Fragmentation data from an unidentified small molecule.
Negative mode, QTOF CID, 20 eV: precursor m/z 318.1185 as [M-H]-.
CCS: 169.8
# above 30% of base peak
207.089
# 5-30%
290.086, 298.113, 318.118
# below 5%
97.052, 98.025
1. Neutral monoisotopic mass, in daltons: 319.1256
2. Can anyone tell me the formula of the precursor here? C12H15F3N5O2-
3. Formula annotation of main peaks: 298.113 C12H14F2N5O2-; 290.086 C10H11F3N5O2-; 207.089 C9H11N4O2-
4. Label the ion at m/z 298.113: C12H14F2N5O2-
5. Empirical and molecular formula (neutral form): C12H16F3N5O2
6. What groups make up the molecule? amide; lactam; trifluoromethyl
7. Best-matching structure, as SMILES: CCn1cnnc1CNC(=O)C1CC(=O)N(CC(F)(F)F)C1
